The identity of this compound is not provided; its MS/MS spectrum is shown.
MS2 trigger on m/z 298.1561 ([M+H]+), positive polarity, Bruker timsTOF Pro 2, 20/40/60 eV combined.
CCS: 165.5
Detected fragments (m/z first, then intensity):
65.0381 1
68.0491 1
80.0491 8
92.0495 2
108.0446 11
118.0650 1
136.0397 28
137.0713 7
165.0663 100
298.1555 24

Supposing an [M+H]+ ion, M works out to 298.1561 - 1.0073 = 297.1488 Da.
Formula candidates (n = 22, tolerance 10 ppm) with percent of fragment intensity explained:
C14H20FN3O3 -0.2 ppm, 93%
C15H24NO3P -1.9 ppm, 25%
C16H24ClNO2 -2.5 ppm, 25%
C17H19N3O2 +3.7 ppm, 93%
C14H23N3O2S -7.7 ppm, 93%
Coverage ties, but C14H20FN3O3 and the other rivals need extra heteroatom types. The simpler C17H19N3O2 is right (+3.7 ppm; RDBE 10).
Reading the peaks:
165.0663 C8H9N2O2+, loss of C9H11N
137.0713 C7H9N2O+, loss of C10H11NO
136.0397 C7H6NO2+, loss of C10H14N2
108.0446 C6H6NO+, loss of C11H14N2O
Best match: Cc1nn(C)c(=O)c(C(=O)N2CC(C)c3ccccc32)c1C [C17H19N3O2]
